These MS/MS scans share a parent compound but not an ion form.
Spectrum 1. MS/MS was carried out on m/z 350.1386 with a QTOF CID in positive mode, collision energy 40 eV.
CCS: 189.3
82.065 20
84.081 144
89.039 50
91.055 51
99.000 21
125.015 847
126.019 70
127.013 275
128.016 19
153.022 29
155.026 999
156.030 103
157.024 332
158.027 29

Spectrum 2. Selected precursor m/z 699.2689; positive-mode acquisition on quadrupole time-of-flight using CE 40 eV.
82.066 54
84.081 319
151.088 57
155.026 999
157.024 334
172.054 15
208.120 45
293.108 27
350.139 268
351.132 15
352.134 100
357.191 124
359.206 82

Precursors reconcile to 349.1313 from 350.1386 as [M+H]+; 349.1308 from 699.2689 as [2M+H]+.
{"formula": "C16H20ClN5O2", "fragments": "from the [M+H]+ precursor, 155.026 C8H8ClO+, 125.015 C7H6Cl+, 91.055 C7H7+, 89.039 C7H5+, 84.081 C5H10N+", "smiles": "COc1cc(Cl)ccc1CNC(=O)c1cn(C2CCNCC2)nn1"}
